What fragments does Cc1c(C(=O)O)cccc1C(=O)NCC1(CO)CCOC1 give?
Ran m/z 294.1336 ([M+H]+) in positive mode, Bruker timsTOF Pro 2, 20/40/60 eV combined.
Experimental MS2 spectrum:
intense (> 30 %): 163.0396
moderate (5–30 %): 77.0388, 79.0544, 107.0493, 135.0449, 145.0291, 276.1236, 294.1339
